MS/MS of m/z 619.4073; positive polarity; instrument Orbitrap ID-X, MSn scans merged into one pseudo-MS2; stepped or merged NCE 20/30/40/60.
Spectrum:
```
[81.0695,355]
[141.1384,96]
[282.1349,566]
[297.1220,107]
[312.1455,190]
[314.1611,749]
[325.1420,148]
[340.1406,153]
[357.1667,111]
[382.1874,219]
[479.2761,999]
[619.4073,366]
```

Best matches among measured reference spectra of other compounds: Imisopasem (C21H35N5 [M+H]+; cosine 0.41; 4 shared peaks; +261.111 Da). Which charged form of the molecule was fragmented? [M+H]+. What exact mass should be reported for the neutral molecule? 618.4006. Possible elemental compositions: C34H64ClO3PS (-0.3 ppm), C34H50N8O3 (-0.9 ppm), C26H54F4N8O2S (-4.3 ppm); 124 CHNOPSFCl formulas within 5 ppm. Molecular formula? C34H50N8O3. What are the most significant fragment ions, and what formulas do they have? 479.2761 C26H35N6O3+; 382.1874 C20H24N5O3+; 314.1611 C16H20N5O2+; 282.1349 C15H16N5O+; 81.0695 C6H9+. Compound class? Organoheterocyclic compounds / Pteridines and derivatives. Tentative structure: CCC1C(=O)N(C)c2cnc(Nc3ccc(C(=O)NC4CCC(N5CCN(CC6CC6)CC5)CC4)cc3OC)nc2N1C(C)C. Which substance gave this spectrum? Volasertib.
